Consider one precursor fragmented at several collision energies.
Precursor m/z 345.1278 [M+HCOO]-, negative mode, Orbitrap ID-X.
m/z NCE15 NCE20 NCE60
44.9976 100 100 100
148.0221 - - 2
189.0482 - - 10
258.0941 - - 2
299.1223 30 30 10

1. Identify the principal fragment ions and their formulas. 299.1223 C17H19N2OS-
2. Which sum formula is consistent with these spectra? C17H20N2OS
3. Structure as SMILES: Cc1nc(-c2cccc(NC(=O)C3CCCCC3)c2)cs1
